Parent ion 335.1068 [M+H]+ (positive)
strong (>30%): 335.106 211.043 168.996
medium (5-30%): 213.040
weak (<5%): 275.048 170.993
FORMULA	C16H18N2O4S
FRAGMENTS	211.043 C10H11O3S+; 168.996 C7H5O3S+
SMILES	CCCS(=O)(=O)c1ccccc1C(=O)Nc1ccc(OC)nc1
NAME	N-(6-methoxypyridin-3-yl)-2-(propane-1-sulfonyl)benzamide
INSTRUMENT	Bruker timsTOF Pro 2
COLLISION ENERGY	20 eV
CCS	176.5
